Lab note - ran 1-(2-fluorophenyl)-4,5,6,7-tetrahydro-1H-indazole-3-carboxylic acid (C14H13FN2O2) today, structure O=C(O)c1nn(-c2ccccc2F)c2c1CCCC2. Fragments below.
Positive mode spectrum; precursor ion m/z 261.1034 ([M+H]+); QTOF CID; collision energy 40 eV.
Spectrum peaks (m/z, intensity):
94.0653 2.2 | 95.0295 7.3 = C6H4F+ | 122.0409 27.5 | 133.0446 2.2 | 135.0492 2.7 | 148.0560 15.5 | 160.0559 3.5 | 161.0520 3.3 = C9H6FN2+ | 173.0511 14.8 = C10H6FN2+ | 187.0668 3.0 = C11H8FN2+
188.0873 3.3 | 198.0726 2.7 = C13H9FN+ | 215.0613 5.0 = C12H8FN2O+ | 215.0976 3.5 = C13H12FN2+ | 243.0931 100.0 = C14H12FN2O+
Collision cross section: 154.8
